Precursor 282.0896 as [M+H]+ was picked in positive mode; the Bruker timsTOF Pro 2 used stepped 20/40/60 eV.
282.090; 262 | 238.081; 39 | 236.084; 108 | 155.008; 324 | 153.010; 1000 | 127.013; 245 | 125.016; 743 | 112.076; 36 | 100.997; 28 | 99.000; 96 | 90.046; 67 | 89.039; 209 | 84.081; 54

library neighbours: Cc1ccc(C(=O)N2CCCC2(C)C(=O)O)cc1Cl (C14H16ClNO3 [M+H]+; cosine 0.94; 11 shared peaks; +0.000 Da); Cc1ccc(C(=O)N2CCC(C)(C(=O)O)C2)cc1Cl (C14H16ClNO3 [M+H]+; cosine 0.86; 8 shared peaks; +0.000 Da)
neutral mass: 281.0819
candidate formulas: C9H13F2N3O5 (0.0 ppm), C14H16ClNO3 (+1.6 ppm), C6H14F3N3O6 (-4.1 ppm), C10H14F3N3OS (+4.8 ppm), C13H13F2N3S (+8.9 ppm); 32 CHNOPSFCl formulas within 10 ppm
formula: C14H16ClNO3
fragments: 153.010 C8H6ClO+, 125.016 C7H6Cl+, 89.039 C7H5+
smiles: Cc1cc(Cl)cc(C(=O)N2CCC(C)(C(=O)O)C2)c1
